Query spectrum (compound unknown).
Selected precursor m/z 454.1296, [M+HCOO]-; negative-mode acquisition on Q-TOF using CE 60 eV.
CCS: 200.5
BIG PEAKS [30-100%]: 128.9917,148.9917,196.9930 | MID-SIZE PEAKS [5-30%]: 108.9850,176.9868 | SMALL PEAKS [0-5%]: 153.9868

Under [M+HCOO]-, neutral M equals 454.1296 - 44.9982 = 409.1314 Da.
Candidates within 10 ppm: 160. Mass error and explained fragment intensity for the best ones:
C18H21ClFN5O3 -0.7 ppm, 100%
C18H23N3O6S +1.6 ppm, 100%
C20H20N5O3P +2.5 ppm, 100%
The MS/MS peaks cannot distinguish C18H21ClFN5O3 from C18H23N3O6S. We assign C18H21ClFN5O3 (-0.7 ppm error, RDBE 10).
Subformula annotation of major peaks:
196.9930 C8H3ClFN2O-, loss of C11H19N3O4
148.9917 C7H2ClN2-, loss of C12H20FN3O5
128.9917 C6H3ClF-, loss of C13H19N5O5
108.9850 C6H2Cl-, loss of C13H20FN5O5
Bond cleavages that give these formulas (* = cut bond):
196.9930 *c1noc(-c2ccc(Cl)cc2F)n1
128.9917 *c1ccc(Cl)cc1F
108.9850 *c1ccc(Cl)cc1*
Verdict: C(NC(=O)CNC(=O)NCC1CCCC1)c1noc(-c2ccc(Cl)cc2F)n1 (formula C18H21ClFN5O3).
